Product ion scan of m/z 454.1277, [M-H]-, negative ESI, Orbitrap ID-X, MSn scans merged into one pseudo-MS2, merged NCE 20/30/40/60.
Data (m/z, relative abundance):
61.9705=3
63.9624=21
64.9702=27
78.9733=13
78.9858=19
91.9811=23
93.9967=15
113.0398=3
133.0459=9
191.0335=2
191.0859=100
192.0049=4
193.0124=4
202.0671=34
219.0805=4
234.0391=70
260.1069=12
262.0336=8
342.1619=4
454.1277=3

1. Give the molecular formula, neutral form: C20H26FN3O4S2
2. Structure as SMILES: CS(=O)(=O)NCC1CCCCN1C(=O)C1CSC2(c3ccc(F)cc3)CCC(=O)N12
